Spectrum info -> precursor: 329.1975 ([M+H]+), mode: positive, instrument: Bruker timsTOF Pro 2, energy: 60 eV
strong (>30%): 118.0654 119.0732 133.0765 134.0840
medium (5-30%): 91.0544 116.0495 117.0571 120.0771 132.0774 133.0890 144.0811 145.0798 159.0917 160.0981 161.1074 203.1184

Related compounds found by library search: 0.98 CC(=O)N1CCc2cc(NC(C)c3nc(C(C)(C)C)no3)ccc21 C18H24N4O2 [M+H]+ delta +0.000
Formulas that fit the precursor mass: C18H24N4O2 (+0.9 ppm), C18H32OS2 (+2.3 ppm), C13H25ClN8 (+3.5 ppm), C11H29N4O5P (+8.1 ppm); 30 CHNOPSFCl formulas within 10 ppm
Which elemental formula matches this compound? C18H24N4O2
Any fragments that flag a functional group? 91.0544 = benzyl/tropylium
Top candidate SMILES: c1(NC(C)c2nc(CCCC)no2)ccc2c(c1)CCN2C(C)=O
Which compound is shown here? 1-(5-{[1-(3-butyl-1,2,4-oxadiazol-5-yl)ethyl]amino}-2,3-dihydro-1H-indol-1-yl)ethan-1-one
